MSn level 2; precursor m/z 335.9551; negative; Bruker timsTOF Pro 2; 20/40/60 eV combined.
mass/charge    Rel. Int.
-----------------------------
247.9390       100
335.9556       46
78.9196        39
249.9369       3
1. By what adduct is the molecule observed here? [M-H]-
2. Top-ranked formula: C10H12BrNO5S
3. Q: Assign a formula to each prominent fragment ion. 247.9390 C7H7BrNO2S-; 78.9196 Br-
4. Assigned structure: Cc1cc(Br)cc(S(=O)(=O)NCC(O)C(=O)O)c1
